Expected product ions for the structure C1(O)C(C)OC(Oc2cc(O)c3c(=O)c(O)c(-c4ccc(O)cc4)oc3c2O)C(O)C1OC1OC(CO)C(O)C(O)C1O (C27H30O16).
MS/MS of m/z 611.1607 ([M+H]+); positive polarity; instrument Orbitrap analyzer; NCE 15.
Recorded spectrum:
<masses>85.0280 145.0491 303.0498 449.1075 611.1599</masses>
<heights>3 5 100 11 3</heights>
<ann>"C4H5O2+" "C6H9O4+" "C15H11O7+" "C21H21O11+" "C27H31O16+"</ann>
